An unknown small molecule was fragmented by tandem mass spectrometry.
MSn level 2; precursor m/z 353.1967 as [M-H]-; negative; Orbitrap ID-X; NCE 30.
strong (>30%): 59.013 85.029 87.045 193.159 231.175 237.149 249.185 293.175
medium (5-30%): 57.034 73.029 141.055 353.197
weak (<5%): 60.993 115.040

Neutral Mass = 354.2042
Precursor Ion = C19H29O6-
Fragments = 293.175 C17H25O4-, 249.185 C16H25O2-, 237.149 C14H21O3-, 231.175 C16H23O-, 193.159 C13H21O-, 87.045 C4H7O2-, 85.029 C4H5O2-, 59.013 C2H3O2-
Neutral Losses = C2H4O2 (acetic acid) to 293.175
Formula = C19H30O6
Smiles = CC(=O)OC1C(O)C(C)(O)C(C=CC(=O)O)C2(C)CCCC(C)(C)C12
